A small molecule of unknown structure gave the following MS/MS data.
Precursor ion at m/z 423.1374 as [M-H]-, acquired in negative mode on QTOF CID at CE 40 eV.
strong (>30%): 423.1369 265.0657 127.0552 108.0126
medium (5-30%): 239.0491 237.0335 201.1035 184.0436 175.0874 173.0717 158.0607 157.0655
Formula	C23H24N2O4S
Smiles	CCNS(=O)(=O)c1cccc(C(=O)N2CC(OCc3cccc4ccccc34)C2)c1
